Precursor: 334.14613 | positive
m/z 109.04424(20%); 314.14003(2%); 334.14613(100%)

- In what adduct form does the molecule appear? [M+H]+
- Assigned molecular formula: C19H16FN5
- Groups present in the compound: benzene ring, pyrazole, pyrimidine, aryl fluoride
- SMILES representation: Fc1ccc(CNc2ncnc3c2cnn3-c2ccccc2C)cc1
- Instrument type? Orbitrap ID-X
- Collision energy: 20% (normalized)
